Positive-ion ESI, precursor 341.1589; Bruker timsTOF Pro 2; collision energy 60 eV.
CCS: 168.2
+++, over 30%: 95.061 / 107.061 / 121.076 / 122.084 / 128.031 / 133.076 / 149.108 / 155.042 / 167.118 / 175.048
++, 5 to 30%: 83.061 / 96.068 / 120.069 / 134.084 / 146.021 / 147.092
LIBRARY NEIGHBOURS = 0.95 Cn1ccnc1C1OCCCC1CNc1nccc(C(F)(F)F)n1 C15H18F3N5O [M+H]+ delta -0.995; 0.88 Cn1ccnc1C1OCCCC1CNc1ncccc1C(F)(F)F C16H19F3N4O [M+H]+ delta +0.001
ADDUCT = [M+H]+
FORMULA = C16H19F3N4O
RDBE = 8
SMILES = Cn1ccnc1C1OCCCC1CNc1cccc(C(F)(F)F)n1
NAME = N-{[(2R,3S)-2-(1-methyl-1H-imidazol-2-yl)oxan-3-yl]methyl}-6-(trifluoromethyl)pyridin-2-amine
